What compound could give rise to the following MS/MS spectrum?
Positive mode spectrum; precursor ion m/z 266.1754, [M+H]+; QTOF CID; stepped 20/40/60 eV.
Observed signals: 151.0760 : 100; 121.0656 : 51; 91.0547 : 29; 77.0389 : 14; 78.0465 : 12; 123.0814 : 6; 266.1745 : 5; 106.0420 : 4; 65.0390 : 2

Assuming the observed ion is [M+H]+, M is 266.1754 - 1.0073 = 265.1681 Da.
Tolerance 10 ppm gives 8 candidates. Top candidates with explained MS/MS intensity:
C15H23NO3 +1.2 ppm, 100%
C10H24ClN5O +4.5 ppm, 47%
C8H20FN7O2 +7.1 ppm, 53%
Taking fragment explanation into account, C15H23NO3 ranks highest (+1.2 ppm; RDBE 5).
Fragment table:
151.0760 C9H11O2+, loss of C6H13NO
123.0814 C8H11O+, loss of C7H13NO2
121.0656 C8H9O+, loss of C7H15NO2
106.0420 C7H6O+, loss of C8H18NO2
91.0547 C7H7+, loss of C8H17NO3; benzyl/tropylium
78.0465 C6H6+, loss of C9H18NO3
77.0389 C6H5+, loss of C9H19NO3; phenyl
The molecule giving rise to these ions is COc1ccc(OC)c(CNC2CCC(O)CC2)c1 (C15H23NO3).
